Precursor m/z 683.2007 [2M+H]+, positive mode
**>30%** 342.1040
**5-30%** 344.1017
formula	C15H20ClN3O2S
instrument	Bruker timsTOF Pro 2
collision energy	20 eV
ccs	239.8
